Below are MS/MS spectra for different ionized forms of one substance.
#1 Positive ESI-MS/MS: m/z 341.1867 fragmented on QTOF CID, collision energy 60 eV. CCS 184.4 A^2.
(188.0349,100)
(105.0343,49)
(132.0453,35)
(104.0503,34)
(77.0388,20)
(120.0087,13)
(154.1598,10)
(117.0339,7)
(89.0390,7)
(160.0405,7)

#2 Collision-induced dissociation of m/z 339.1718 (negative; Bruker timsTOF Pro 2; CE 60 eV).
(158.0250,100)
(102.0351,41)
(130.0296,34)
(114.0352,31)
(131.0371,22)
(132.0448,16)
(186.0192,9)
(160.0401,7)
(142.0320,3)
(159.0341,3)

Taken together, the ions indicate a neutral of 340.1794 from 341.1867 as [M+H]+; 340.1791 from 339.1718 as [M-H]-.
- Elemental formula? C20H24N2O3
- Write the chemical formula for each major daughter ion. from the [M+H]+ precursor, 188.0349 C10H6NO3+; 132.0453 C8H6NO+; 105.0343 C7H5O+; 104.0503 C7H6N+; 77.0388 C6H5+
- Predicted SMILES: O=C(c1ccc(-c2ccco2)[nH]c1=O)N1CCC2(CCCCC2)CC1
